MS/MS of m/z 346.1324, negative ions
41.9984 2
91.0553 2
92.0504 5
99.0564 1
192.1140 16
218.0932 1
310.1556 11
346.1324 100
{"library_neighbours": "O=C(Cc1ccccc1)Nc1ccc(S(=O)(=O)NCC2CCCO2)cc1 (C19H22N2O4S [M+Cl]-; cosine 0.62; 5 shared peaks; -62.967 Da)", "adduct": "[M+Cl]-", "candidate_formulas": "C18H21N3O2 (-1.2 ppm), C11H18FN9O (+3.7 ppm), C12H27Cl2N5 (-4.3 ppm); 13 CHNOPSFCl formulas within 5 ppm", "formula": "C18H21N3O2", "fragments": "310.1556 C18H20N3O2-; 192.1140 C10H14N3O-; 92.0504 C6H6N-", "smiles": "Cc1ccc(C(=O)NCCCNC(=O)Cc2ccccc2)cn1", "name": "6-Methyl-N-(3-phenylacetylamino-propyl)-nicotinamide", "instrument": "Orbitrap ID-X, MSn scans merged into one pseudo-MS2", "collision_energy": "NCE 15/20/40/60 merged"}
